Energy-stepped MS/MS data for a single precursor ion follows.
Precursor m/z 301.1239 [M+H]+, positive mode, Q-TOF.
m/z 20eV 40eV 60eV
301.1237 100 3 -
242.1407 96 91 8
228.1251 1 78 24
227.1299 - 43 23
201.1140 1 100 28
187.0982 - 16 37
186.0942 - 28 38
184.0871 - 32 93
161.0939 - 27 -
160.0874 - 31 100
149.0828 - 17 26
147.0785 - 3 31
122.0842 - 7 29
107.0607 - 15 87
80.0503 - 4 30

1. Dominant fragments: 149.0828 C7H9N4+, 122.0842 C7H10N2+, 107.0607 C6H7N2+
2. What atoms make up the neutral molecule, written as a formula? C14H16N6S
3. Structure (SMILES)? Cc1cc(C)nc2nc(Sc3nc(C)nc(C)c3C)nn12
